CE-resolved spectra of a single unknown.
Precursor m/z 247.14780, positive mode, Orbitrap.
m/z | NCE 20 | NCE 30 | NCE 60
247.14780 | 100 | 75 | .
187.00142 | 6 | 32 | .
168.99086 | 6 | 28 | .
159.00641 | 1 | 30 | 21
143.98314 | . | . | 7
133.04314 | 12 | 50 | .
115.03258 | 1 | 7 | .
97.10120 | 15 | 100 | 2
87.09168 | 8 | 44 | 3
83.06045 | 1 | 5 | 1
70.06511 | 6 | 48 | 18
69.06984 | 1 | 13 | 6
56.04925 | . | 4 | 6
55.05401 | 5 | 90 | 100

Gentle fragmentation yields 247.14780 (C11H23N2O2S+) as the main ion, while stronger fragmentation makes 55.05401 (C4H7+) the main ion.
1. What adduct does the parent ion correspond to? [M+H]+
2. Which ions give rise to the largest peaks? 133.04314 C4H9N2OS+, 97.10120 C7H13+, 87.09168 C4H11N2+, 70.06511 C4H8N+, 69.06984 C5H9+, 55.05401 C4H7+
3. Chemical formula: C11H22N2O2S
4. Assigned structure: NC1CCN(S(=O)(=O)CC2CCCCC2)C1
